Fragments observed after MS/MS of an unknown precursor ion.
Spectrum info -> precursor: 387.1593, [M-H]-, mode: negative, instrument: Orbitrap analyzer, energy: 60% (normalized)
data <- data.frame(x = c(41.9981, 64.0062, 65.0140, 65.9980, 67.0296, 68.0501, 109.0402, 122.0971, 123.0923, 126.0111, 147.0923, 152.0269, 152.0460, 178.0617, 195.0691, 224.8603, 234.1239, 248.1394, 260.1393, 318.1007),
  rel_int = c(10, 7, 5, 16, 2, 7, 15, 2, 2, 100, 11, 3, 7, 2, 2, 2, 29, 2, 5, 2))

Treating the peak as [M-H]- leaves a neutral of 387.1593 + 1.0073 = 388.1666 Da.
We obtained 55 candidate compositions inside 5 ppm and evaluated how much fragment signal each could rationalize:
C20H25ClN4O2 -0.1 ppm, 99%
C19H25N4O3P +0.4 ppm, 99%
C18H21FN6O3 +1.7 ppm, 99%
Fragments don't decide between C20H25ClN4O2 and C19H25N4O3P here. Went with C20H25ClN4O2 (-0.1 ppm, RDBE 10).
Product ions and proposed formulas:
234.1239 C12H16N3O2-, loss of C8H8ClN
147.0923 C9H11N2-, loss of C11H13ClN2O2
126.0111 C6H5ClN-, loss of C14H19N3O2
109.0402 C5H5N2O-, loss of C15H19ClN2O
68.0501 C4H6N-, loss of C16H18ClN3O2
64.0062 C3N2-, loss of C17H24ClN2O2
41.9981 CNO-, loss of C19H24ClN3O; cyanate
All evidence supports C20H25ClN4O2 with the connectivity O=c1cc(N2CCN(c3cccc(Cl)c3)CC2)[nH]c(=O)n1C1CCCCC1.
Which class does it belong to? Piperazines
